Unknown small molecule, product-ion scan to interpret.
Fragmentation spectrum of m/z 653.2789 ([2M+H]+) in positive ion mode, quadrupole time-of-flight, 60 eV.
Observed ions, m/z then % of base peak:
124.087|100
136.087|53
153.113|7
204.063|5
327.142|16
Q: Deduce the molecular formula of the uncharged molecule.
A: C15H17F3N4O
Q: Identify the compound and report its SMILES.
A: Cn1c(CNC(CO)c2cc(F)c(F)c(F)c2)nnc1C1CC1
Q: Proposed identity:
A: 2-{[(5-cyclopropyl-4-methyl-4H-1,2,4-triazol-3-yl)methyl]amino}-2-(3,4,5-trifluorophenyl)ethan-1-ol
